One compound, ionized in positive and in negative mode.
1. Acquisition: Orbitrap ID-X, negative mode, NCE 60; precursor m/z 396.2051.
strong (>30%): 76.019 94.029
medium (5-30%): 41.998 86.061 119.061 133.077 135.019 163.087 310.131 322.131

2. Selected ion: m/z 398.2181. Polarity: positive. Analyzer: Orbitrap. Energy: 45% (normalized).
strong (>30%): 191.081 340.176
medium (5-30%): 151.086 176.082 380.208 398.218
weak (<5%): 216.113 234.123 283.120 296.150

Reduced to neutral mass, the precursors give 397.2124 from 396.2051 as [M-H]-; 397.2108 from 398.2181 as [M+H]+.
Formula	C21H27N5O3
Fragments	from the [M+H]+ precursor, 380.208 C21H26N5O2+, 340.176 C18H22N5O2+, 191.081 C10H11N2O2+, 176.082 C9H10N3O+, 151.086 C8H11N2O+
Smiles	c1(N2CCOCC2)ccc(C(=O)Nc2ccc(N3CC(C)OC(C)C3)nc2)cn1
